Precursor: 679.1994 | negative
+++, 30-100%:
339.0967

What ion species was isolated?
[2M-H]-
How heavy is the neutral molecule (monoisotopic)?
340.1035
Chemical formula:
C16H15F3N2O3
Instrument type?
Bruker timsTOF Pro 2
Energy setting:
20 eV
Collision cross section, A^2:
236.6
